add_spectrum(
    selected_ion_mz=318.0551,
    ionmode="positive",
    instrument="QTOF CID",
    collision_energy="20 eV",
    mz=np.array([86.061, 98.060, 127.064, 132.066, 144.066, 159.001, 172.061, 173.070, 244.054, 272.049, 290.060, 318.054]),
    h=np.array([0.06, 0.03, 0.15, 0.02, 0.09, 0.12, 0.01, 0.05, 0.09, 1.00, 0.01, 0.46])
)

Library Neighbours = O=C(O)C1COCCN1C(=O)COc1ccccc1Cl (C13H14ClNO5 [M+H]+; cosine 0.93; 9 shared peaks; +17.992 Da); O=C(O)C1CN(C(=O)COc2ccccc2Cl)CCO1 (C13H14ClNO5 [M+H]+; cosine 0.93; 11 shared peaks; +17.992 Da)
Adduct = [M+H]+
Formula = C13H13ClFNO5
Fragments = 272.049 C12H12ClFNO3+; 244.054 C11H12ClFNO2+; 159.001 C7H5ClFO+; 144.066 C6H10NO3+; 127.064 C6H9NO2+; 98.060 C5H8NO+; 86.061 C4H8NO+
Smiles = C1C(C(=O)O)OCCN1C(=O)COc1ccc(F)c(Cl)c1
